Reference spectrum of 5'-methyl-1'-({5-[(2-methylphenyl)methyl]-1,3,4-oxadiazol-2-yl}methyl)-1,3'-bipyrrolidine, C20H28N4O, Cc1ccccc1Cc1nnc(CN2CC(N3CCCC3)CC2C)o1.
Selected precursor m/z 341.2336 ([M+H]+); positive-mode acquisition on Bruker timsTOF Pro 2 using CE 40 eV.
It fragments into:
over 30% at m/z 96.081 [C6H10N+].
5 to 30% at m/z 167.156 [C10H19N2+]	125.108 [C7H13N2+]	98.097 [C6H12N+]	112.100 [C6H12N2+].
up to 5% at m/z 81.058 [C5H7N+]	111.092 [C6H11N2+]	80.050 [C5H6N+].
Ion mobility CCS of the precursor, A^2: 185.8
